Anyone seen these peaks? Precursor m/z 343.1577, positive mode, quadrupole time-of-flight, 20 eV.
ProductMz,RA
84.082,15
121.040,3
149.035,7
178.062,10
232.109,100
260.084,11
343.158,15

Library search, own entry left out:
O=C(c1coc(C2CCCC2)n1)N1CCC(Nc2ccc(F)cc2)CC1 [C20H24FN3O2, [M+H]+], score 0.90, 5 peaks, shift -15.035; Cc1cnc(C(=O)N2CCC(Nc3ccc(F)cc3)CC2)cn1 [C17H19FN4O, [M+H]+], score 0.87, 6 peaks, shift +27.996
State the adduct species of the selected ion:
[M+H]+
Top-ranked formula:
C18H19FN4O2
Annotate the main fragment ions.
232.109 C12H14N3O2+; 178.062 C8H8N3O2+; 149.035 C7H5N2O2+; 84.082 C5H10N+
Single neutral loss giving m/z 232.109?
C6H6FN
Which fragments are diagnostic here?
84.082 = tetrahydropyridinium (piperidine type)
What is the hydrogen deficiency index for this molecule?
11
Q: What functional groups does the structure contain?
amide, aniline nitrogen, benzene ring, pyridine, piperidine, aryl fluoride
Putative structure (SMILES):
n1cc(C(N)=O)ccc1C(=O)N1CCC(Nc2ccccc2F)CC1
